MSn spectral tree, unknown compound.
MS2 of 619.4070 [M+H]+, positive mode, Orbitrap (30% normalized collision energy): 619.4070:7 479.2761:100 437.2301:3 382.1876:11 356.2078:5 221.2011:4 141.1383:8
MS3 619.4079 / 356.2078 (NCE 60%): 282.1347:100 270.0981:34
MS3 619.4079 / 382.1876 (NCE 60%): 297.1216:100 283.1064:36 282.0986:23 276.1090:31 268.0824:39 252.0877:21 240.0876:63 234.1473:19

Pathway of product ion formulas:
C34H51N8O3+, minus C15H25N3O gives C19H26N5O2+
C34H51N8O3+, minus C14H27N3 gives C20H24N5O3+
Which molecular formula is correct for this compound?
C34H50N8O3
Name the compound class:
Pteridines and derivatives
Predicted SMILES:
CCC1C(=O)N(C)c2cnc(Nc3ccc(C(=O)NC4CCC(N5CCN(CC6CC6)CC5)CC4)cc3OC)nc2N1C(C)C
Exam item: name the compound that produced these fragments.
Volasertib
